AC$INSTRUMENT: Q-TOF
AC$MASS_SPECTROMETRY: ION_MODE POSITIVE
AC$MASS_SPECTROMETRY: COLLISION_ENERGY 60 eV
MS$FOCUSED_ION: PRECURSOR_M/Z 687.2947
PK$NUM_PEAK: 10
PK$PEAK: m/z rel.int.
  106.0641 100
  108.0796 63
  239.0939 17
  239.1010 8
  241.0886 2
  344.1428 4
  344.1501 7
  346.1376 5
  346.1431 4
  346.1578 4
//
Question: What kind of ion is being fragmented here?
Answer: [2M+H]+
Question: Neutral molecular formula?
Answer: C19H22ClN3O
Question: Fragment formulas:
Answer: 239.0939 C12H16ClN2O+, 108.0796 C7H10N+, 106.0641 C7H8N+
Question: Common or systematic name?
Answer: 1-(2-chlorobenzoyl)-4-[(2-methylpyridin-3-yl)methyl]-1,4-diazepane
Question: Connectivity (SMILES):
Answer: Cc1ncccc1CN1CCCN(C(=O)c2ccccc2Cl)CC1
